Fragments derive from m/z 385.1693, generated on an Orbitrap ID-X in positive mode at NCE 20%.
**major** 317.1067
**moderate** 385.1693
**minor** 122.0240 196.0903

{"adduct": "[M+H]+", "formula": "C20H24N4O2S", "smiles": "O=C(c1ccc(OC2CCCC2)nc1)N1CC2CN(c3nccs3)CC2C1"}
